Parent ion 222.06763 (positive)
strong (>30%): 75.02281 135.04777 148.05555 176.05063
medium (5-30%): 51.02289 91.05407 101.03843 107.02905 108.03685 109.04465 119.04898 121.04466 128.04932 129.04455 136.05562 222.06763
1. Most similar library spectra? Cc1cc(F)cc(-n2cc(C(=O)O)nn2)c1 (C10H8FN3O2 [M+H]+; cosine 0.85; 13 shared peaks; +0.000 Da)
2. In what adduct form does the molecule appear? [M+H]+
3. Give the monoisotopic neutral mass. 221.0601
4. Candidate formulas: C11H12NO2P (-1.0 ppm), C10H8FN3O2 (+1.4 ppm), C12H12ClNO (-1.8 ppm); 6 CHNOPSFCl formulas within 5 ppm
5. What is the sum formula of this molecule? C10H8FN3O2
6. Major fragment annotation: 109.04465 C7H6F+; 108.03685 C7H5F+; 107.02905 C7H4F+; 91.05407 C7H7+; 75.02281 C6H3+
7. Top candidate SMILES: Cc1cc(F)ccc1-n1cc(C(=O)O)nn1
8. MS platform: Orbitrap ID-X, MSn scans merged into one pseudo-MS2
9. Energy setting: merged NCE 20/30/40/60
